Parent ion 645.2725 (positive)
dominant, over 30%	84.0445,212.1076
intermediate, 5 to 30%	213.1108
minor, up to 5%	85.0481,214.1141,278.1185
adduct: [2M+H]+
formula: C19H18N2O3
smiles: O=C1CCC(C(=O)Nc2cccc(-c3ccc4c(c3)CCO4)c2)N1
instrument: Bruker timsTOF Pro 2
collision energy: 60 eV
ccs: 247.9
